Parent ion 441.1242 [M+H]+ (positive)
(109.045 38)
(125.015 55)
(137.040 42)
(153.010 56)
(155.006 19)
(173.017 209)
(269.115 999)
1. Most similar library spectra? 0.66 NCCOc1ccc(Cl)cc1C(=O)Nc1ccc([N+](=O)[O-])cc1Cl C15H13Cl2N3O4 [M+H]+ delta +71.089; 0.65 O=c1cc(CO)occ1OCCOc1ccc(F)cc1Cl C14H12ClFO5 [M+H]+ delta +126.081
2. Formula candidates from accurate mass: C21H18ClFN6O2 (+1.2 ppm), C13H28Cl2F2N6S2 (+1.6 ppm), C23H24ClF3OS (-4.4 ppm); 151 CHNOPSFCl formulas within 5 ppm
3. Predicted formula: C21H18ClFN6O2
4. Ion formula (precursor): C21H19ClFN6O2+
5. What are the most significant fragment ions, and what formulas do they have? 269.115 C13H13N6O+, 173.017 C8H7ClFO+, 153.010 C8H6ClO+, 137.040 C8H6FO+, 125.015 C7H6Cl+
6. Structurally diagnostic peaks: 125.015 = chlorobenzyl; 109.045 = fluorobenzyl
7. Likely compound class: Diazines / Pyrimidines and pyrimidine derivatives
8. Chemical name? Ravoxertinib
9. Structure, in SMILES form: Cn1nccc1Nc1nccc(-c2ccn(C(CO)c3ccc(Cl)c(F)c3)c(=O)c2)n1
10. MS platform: Orbitrap ID-X
11. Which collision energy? NCE 30
